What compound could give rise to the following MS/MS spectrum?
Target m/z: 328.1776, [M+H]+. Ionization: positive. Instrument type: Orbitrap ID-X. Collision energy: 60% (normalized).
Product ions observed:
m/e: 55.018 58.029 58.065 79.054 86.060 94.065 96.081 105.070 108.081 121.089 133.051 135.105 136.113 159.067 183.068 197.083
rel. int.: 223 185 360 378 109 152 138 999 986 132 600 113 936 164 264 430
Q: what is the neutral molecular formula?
C17H21N5O2
SMILES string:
CC1OC2(CC3CCC(C2)N3c2nccnc2C#N)CN(C)C1=O
